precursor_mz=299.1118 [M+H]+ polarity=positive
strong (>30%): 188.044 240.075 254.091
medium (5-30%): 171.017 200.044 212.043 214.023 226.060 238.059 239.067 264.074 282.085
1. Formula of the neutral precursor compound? C13H13F3N4O
2. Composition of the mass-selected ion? C13H14F3N4O+
3. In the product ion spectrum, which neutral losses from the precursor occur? CH3NO (formamide (or NH3 + CO)) to 254.091
4. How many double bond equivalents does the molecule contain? 8
5. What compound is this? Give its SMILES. C1CC(Nc2ccc(C(F)(F)F)c(C#N)n2)C(C)NC1=O
6. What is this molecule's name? 6-[(2-methyl-6-oxopiperidin-3-yl)amino]-3-(trifluoromethyl)pyridine-2-carbonitrile
7. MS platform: Bruker timsTOF Pro 2
8. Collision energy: 40 eV
9. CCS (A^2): 160.6
